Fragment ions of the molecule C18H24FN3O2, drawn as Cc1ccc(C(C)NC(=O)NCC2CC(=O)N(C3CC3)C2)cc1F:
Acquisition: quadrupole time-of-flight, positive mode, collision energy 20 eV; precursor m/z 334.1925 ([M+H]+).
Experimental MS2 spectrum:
72.0809 | 25
137.0766 | 76
155.1185 | 100
181.0979 | 33
198.1245 | 79
334.1938 | 2
Collision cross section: 172.2
